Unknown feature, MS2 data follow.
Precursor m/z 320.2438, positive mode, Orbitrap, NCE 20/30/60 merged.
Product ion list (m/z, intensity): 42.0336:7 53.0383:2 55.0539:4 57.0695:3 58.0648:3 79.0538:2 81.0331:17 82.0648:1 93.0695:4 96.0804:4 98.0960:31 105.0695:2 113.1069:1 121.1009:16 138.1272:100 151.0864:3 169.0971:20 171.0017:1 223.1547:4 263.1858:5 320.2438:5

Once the [M+H]+ adduct is accounted for, M = 320.2438 - 1.0073 = 319.2365 Da.
Even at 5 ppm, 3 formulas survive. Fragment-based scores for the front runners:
C17H37NS2 -0.7 ppm, 25%
C16H33NO5 +2.0 ppm, 23%
C17H29N5O -2.2 ppm, 91%
C17H37NS2 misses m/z 151.0864; C17H29N5O gets it as C8H11N2O+.
Of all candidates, C17H29N5O explains the product ions best (-2.2 ppm, RDBE 6).
Fragments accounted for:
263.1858 C14H23N4O+, loss of C3H7N
138.1272 C9H16N+, loss of C8H14N4O
121.1009 C9H13+, loss of C8H17N5O
98.0960 C6H12N+, loss of C11H18N4O
42.0336 C2H4N+, loss of C15H26N4O
The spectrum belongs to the C17H29N5O compound CC1(C)CC(=NNC(=O)c2cc(C(C)(C)C)[nH]n2)CC(C)(C)N1.
